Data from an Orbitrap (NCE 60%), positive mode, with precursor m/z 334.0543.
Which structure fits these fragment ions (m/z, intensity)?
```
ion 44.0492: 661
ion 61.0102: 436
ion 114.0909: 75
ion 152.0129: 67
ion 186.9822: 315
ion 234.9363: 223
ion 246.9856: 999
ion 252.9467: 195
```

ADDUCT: [M+H]+
FRAGMENTS: 246.9856 C9H9Cl2N2S+, 114.0909 C6H12NO+, 44.0492 C2H6N+
FORMULA: C13H17Cl2N3OS
SMILES: S=C(NCCN1CCOCC1)Nc1ccc(Cl)c(Cl)c1
